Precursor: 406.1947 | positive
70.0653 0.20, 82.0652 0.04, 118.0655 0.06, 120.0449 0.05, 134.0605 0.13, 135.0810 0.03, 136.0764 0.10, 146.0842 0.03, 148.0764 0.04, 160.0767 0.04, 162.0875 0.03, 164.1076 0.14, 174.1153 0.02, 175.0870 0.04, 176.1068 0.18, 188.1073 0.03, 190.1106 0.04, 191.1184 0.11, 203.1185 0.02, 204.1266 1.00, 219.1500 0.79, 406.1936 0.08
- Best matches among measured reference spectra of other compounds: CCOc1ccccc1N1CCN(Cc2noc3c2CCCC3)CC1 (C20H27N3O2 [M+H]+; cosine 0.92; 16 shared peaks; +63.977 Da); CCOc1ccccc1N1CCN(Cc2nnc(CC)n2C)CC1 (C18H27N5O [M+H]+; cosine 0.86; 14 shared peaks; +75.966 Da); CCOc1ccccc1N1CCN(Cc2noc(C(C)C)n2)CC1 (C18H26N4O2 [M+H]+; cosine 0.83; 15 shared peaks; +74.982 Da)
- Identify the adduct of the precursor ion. [M+H]+
- Formula: C21H25F2N3O3
- Composition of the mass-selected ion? C21H26F2N3O3+
- Major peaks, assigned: 191.1184 C11H15N2O+, 176.1068 C11H14NO+, 134.0605 C8H8NO+, 118.0655 C8H8N+, 70.0653 C4H8N+
- So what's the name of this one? N-[4-(difluoromethoxy)phenyl]-2-[4-(2-ethoxyphenyl)piperazin-1-yl]acetamide
- Give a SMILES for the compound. CCOc1ccccc1N1CCN(CC(=O)Nc2ccc(OC(F)F)cc2)CC1
- Instrument: Bruker timsTOF Pro 2
- Which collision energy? 40 eV
- Collision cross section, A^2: 199.4
